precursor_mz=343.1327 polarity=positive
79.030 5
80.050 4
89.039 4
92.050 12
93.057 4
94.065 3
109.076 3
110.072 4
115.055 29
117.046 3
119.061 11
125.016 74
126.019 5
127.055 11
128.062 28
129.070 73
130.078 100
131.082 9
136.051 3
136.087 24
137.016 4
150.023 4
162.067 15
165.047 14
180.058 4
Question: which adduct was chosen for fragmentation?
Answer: [M+H]+
Question: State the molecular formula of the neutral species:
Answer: C18H19ClN4O
Question: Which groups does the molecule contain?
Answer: urea, benzene ring, pyrrolidine, aryl chloride
Question: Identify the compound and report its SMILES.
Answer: O=C(Nc1ccc(C2CC2)nn1)N1CCCC1c1ccc(Cl)cc1
Question: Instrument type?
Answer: Bruker timsTOF Pro 2
Question: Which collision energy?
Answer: 60 eV
Question: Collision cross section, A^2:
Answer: 183.3
